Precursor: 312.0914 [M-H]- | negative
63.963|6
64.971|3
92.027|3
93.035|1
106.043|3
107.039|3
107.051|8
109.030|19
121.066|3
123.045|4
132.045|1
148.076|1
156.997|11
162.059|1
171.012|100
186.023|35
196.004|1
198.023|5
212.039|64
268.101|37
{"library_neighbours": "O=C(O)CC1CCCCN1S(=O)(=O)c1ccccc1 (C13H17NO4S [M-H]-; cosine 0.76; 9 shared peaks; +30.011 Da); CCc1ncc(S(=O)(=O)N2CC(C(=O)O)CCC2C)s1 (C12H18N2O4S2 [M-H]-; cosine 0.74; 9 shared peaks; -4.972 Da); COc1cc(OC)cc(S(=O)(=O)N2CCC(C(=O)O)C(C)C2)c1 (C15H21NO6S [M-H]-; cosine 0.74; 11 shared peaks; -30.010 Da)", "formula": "C14H19NO5S", "fragments": "268.101 C13H18NO3S-, 212.039 C9H10NO3S-, 186.023 C7H8NO3S-, 171.012 C7H7O3S-, 109.030 C6H5O2-", "neutral_losses": "CO2 (carbon dioxide) to 268.101", "smiles": "COc1cccc(S(=O)(=O)N2CC(C(=O)O)CCC2C)c1", "instrument": "Bruker timsTOF Pro 2", "collision_energy": "40 eV", "ccs": "167.2"}
